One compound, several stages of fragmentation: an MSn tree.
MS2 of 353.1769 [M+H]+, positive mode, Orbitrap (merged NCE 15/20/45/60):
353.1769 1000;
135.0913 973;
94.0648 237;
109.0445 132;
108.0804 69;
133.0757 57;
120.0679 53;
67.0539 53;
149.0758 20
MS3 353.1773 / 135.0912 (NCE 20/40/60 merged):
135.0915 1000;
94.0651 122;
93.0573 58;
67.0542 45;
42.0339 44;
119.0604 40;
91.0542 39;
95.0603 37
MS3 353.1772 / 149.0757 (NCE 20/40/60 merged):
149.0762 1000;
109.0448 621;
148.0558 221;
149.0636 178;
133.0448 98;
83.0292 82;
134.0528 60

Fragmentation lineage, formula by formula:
C20H22FN4O+, minus C12H11FN2O gives C8H11N2+
C20H22FN4O+, minus C10H12N4O gives C10H10F+
formula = C20H21FN4O
smiles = Cc1ccc(F)cc1C1(c2noc(C3CCc4cnn(C)c4C3)n2)CC1
name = 6-{3-[1-(5-fluoro-2-methylphenyl)cyclopropyl]-1,2,4-oxadiazol-5-yl}-1-methyl-4,5,6,7-tetrahydro-1H-indazole
